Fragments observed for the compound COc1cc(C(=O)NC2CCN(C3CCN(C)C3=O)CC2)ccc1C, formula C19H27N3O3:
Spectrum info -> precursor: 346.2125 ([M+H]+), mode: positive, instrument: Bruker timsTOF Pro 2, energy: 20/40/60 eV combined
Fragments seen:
346.213 = 100 = C19H28N3O3+
275.176 = 7 = C16H23N2O2+
232.133 = 4 = C14H18NO2+
181.134 = 25 = C10H17N2O+
149.061 = 70 = C9H9O2+
141.103 = 2 = C7H13N2O+
127.087 = 28 = C6H11N2O+
121.066 = 17 = C8H9O+
110.097 = 10 = C7H12N+
106.042 = 3
99.092 = 9 = C5H11N2+
98.061 = 2 = C5H8NO+
91.055 = 28 = C7H7+
83.073 = 2 = C5H9N+
77.039 = 7 = C6H5+
CCS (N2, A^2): 188.8
